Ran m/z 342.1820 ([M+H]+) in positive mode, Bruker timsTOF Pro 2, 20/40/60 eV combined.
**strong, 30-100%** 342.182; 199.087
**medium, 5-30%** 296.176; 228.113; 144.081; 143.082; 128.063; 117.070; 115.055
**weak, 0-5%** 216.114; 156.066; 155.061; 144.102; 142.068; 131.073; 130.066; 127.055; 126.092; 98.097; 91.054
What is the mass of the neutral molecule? 341.1739. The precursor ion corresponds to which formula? C19H24N3O3+. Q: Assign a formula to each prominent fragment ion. 296.176 C18H22N3O+; 228.113 C13H14N3O+; 199.087 C12H11N2O+; 156.066 C7H10NO3+; 155.061 C10H7N2+; 144.102 C7H14NO2+; 126.092 C7H12NO+; 98.097 C6H12N+. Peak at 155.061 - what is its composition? C10H7N2+. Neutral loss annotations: CH2O2 (formic acid (or H2O + CO)) to 296.176. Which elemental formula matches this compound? C19H23N3O3. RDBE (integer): 10. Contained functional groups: carboxylic acid, amide, benzene ring, piperidine, pyrazole. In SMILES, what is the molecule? Cc1ccc(-c2cc(C(=O)N3CCC(C)(C(=O)O)CC3)n[nH]2)c(C)c1.
